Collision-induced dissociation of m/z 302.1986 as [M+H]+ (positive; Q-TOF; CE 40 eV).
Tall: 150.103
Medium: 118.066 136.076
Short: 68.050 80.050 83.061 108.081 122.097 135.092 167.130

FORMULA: C16H23N5O
SMILES: C(CCn1cccc1)C(=O)NC1CCCn2nc(CC)nc21
